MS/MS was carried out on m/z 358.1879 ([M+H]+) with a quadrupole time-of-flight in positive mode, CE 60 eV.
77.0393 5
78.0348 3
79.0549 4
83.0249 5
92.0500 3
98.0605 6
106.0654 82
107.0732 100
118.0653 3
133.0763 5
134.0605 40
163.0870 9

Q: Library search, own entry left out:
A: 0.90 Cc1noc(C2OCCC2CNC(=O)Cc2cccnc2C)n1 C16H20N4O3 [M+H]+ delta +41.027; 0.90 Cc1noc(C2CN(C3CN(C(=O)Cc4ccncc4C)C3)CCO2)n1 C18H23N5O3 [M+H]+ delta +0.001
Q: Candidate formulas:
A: C18H23N5O3 (+1.5 ppm), C13H32ClN5S2 (+5.2 ppm), C13H29FN3O5P (-6.3 ppm); 46 CHNOPSFCl formulas within 10 ppm
Q: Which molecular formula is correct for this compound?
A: C18H23N5O3
Q: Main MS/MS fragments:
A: 134.0605 C8H8NO+; 107.0732 C7H9N+; 106.0654 C7H8N+
Q: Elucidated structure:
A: Cc1noc(C2CN(C3CN(C(=O)Cc4cccnc4C)C3)CCO2)n1
